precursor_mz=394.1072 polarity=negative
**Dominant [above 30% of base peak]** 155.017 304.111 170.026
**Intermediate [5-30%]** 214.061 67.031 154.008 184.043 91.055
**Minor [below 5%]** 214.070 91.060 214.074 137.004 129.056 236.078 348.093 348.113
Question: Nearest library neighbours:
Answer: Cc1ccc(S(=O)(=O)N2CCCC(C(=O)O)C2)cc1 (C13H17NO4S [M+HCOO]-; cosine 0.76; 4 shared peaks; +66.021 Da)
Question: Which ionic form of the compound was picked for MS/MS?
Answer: [M+HCOO]-
Question: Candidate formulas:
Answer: C10H20N7O3PS (+1.2 ppm), C19H16ClN5 (-1.2 ppm), C16H19N3O4S (-1.8 ppm), C15H17FN5O2P (-4.0 ppm); 86 CHNOPSFCl formulas within 10 ppm
Question: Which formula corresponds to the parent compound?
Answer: C16H19N3O4S
Question: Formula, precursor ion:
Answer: C17H20N3O6S-
Question: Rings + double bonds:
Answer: 9
Question: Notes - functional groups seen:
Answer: carboxylic acid; sulfonamide; benzene ring; piperidine; pyrazole
Question: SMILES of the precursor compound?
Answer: Cc1ccccc1S(=O)(=O)N1CCCC(n2cc(C(=O)O)cn2)C1
Question: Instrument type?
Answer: Bruker timsTOF Pro 2
Question: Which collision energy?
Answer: 40 eV
Question: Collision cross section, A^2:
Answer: 184.1
